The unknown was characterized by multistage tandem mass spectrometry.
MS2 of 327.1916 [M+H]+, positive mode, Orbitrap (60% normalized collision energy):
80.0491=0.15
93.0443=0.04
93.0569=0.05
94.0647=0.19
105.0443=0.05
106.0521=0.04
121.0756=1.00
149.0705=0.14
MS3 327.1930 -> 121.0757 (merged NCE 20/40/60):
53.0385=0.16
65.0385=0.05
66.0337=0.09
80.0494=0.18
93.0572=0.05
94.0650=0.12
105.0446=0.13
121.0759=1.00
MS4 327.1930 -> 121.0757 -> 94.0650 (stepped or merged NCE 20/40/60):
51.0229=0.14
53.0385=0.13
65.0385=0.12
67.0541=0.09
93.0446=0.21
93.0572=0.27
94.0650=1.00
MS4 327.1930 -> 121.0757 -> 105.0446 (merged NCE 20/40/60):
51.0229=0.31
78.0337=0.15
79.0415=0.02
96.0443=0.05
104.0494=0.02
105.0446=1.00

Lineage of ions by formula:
C17H23N6O+ -(C10H14N4O)-> C7H9N2+ -(CHN)-> C6H8N+
C17H23N6O+ -(C10H14N4O)-> C7H9N2+ -(CH4)-> C6H5N2+
1. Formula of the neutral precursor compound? C17H22N6O
2. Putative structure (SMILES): Cn1ncc(C(=O)N2CCCC(c3ccnc(N)n3)C2)c1C1CC1
